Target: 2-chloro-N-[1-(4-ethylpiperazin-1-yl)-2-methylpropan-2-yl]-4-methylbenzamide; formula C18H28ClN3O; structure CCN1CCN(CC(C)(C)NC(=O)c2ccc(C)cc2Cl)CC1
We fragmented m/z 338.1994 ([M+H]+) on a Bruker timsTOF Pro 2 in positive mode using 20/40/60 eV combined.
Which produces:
<mz_array>84.0820 125.0161 152.0269 153.0111 169.1709 170.0376 224.0846 338.2001</mz_array>
<intensity_array>68 135 176 667 106 150 863 1000</intensity_array>
CCS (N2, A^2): 182.0
